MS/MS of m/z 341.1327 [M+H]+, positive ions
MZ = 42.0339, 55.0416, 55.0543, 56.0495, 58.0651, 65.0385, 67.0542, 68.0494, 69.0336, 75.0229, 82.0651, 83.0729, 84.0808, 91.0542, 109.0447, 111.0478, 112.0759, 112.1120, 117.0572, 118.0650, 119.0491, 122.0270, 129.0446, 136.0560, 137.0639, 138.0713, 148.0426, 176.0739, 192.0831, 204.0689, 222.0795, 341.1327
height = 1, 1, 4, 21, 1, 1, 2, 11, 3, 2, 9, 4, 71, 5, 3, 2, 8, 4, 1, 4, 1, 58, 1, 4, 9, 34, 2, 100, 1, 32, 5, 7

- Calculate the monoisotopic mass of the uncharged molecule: 340.1257
- Molecular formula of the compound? C16H21FN2O3S
- Diagnostic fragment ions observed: 91.0542 = benzyl/tropylium; 84.0808 = tetrahydropyridinium (piperidine type)
- Determine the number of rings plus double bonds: 7
- Annotated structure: CCS(=O)(=O)N1CCC(C(=O)N2CCc3cc(F)ccc32)CC1
- Which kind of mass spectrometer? Orbitrap ID-X, MSn scans merged into one pseudo-MS2
- Which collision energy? stepped or merged NCE 20/30/40/60
